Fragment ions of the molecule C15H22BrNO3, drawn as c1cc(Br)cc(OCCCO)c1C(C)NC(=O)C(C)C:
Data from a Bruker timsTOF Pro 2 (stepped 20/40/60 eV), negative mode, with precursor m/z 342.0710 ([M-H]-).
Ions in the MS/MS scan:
78.919:18[Br-] 86.061:8[C4H8NO-] 196.961:33[C8H6BrO-] 284.030:100[C12H15BrNO2-] 342.070:5[C15H21BrNO3-]
Ion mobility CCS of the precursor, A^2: 172.6
